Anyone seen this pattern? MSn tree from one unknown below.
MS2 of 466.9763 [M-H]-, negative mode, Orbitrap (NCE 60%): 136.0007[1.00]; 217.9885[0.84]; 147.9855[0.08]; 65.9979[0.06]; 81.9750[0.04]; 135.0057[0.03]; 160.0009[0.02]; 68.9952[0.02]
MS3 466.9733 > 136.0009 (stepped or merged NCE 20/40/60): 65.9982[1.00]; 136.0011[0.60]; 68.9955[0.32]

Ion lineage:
C16H11ClF3N2O5S2- -(C12H10ClNO4S2)-> C4HF3NO-
formula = C16H12ClF3N2O5S2
smiles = COc1cc(Cl)c(NS(=O)(=O)c2cc(-c3cc(C(F)(F)F)on3)cs2)c(OC)c1
name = N-(2-chloro-4,6-dimethoxyphenyl)-4-[5-(trifluoromethyl)-1,2-oxazol-3-yl]thiophene-2-sulfonamide
